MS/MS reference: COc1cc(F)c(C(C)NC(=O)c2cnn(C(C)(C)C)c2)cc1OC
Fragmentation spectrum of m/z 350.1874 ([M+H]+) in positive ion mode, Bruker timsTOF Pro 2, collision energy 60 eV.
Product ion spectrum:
168.0587, 999 / 152.0638, 926 / 95.0243, 628 C4H3N2O+ / 153.0350, 578 C8H6FO2+ / 125.0404, 577 C7H6FO+ / 139.0556, 566 C8H8FO+ / 109.0449, 478 C7H6F+ / 183.0826, 433 C10H12FO2+
Ion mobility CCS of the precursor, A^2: 193.4
